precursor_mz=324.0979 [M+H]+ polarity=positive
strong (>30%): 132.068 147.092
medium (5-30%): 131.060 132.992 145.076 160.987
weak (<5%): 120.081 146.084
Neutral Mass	323.0904
Formula	C15H15F2N3OS
Precursor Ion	C15H16F2N3OS+
Fragments	147.092 C9H11N2+; 145.076 C9H9N2+; 132.068 C8H8N2+
Smiles	Cc1ccnc(C(NC(=O)c2ccsc2C(F)F)C2CC2)n1
Instrument	Orbitrap ID-X
Collision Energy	NCE 60
